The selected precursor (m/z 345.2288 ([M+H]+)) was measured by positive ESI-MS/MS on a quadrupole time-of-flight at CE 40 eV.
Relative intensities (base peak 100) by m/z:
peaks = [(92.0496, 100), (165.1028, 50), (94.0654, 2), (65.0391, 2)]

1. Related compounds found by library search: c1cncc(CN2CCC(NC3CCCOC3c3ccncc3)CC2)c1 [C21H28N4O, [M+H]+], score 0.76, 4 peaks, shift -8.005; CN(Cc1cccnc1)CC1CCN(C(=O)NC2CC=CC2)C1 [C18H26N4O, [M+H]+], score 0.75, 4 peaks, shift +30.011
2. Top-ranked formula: C19H28N4O2
3. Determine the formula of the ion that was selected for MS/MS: C19H29N4O2+
4. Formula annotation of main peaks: 165.1028 C9H13N2O+, 92.0496 C6H6N+
5. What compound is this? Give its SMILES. CCn1cc(C2OCCCC2CN(CCO)Cc2cccnc2)cn1
6. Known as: 2-({[(2R,3S)-2-(1-ethyl-1H-pyrazol-4-yl)oxan-3-yl]methyl}[(pyridin-3-yl)methyl]amino)ethan-1-ol
